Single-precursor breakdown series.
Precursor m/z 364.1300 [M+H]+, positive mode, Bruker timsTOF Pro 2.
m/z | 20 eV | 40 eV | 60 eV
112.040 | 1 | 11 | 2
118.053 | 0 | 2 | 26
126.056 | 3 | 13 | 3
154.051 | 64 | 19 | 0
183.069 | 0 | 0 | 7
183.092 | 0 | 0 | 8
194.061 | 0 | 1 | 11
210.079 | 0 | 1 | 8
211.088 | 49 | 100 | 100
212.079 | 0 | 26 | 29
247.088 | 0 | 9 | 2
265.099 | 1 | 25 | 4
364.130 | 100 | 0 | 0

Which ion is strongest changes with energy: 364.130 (C20H18N3O4+) at the low end, 211.088 (C13H11N2O+) at the high end.
Fragments	265.099 C16H13N2O2+, 211.088 C13H11N2O+, 194.061 C13H8NO+, 154.051 C7H8NO3+, 126.056 C6H8NO2+, 112.040 C5H6NO2+
Formula	C20H17N3O4
Smiles	O=C(CCN1C(=O)CCC1=O)Nc1ccc(-c2nc3ccccc3o2)cc1
Name	N-[4-(1,3-benzoxazol-2-yl)phenyl]-3-(2,5-dioxopyrrolidin-1-yl)propanamide
